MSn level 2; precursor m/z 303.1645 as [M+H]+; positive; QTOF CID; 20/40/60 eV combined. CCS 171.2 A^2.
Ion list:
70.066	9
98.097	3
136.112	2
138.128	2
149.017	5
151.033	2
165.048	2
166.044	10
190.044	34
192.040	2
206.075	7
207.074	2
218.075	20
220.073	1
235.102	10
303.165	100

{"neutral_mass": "302.1565", "fragments": "235.102 C11H15N4S+, 218.075 C11H12N3S+, 190.044 C9H8N3S+", "formula": "C16H22N4S", "rdbe": "8", "groups": "tertiary amine, aniline nitrogen, pyrrolidine, thiophene, pyrimidine", "smiles": "Cc1csc2c(NC3CCN(C4CCCC4)C3)ncnc12"}
